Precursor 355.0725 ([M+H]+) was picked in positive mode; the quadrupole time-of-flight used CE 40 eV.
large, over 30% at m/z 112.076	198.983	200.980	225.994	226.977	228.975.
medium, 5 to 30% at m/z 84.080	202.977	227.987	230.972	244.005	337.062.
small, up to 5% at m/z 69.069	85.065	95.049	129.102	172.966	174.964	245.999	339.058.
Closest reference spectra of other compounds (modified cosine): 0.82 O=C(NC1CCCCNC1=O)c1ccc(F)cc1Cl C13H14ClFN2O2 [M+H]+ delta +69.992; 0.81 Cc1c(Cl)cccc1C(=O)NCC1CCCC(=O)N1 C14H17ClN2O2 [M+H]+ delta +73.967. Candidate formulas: C15H16Cl2N4O2 (+0.5 ppm), C11H16F5O5P (-0.9 ppm), C11H14N8O2S2 (-8.2 ppm), C11H11F5N6S (-9.6 ppm); 142 CHNOPSFCl formulas within 10 ppm. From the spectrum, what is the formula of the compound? C15H16Cl2N4O2. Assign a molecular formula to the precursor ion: C15H17Cl2N4O2+. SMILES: CC1NC(=O)CCC1NC(=O)Cc1cn2cc(Cl)cc(Cl)c2n1.
